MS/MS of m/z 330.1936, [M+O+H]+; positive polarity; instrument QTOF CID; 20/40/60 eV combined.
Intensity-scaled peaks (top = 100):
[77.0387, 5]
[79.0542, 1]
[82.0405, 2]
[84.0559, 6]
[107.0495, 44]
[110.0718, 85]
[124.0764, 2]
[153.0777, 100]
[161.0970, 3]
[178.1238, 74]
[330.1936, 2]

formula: C17H23N5O
precursor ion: C17H24N5O2+
fragments: 153.0777 C6H9N4O+, 110.0718 C5H8N3+, 84.0559 C3H6N3+, 77.0387 C6H5+
diagnostic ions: 77.0387 = phenyl
smiles: N1(C(C(=O)Nc2cnn(C)c2)c2ccccc2)CCN(C)CC1
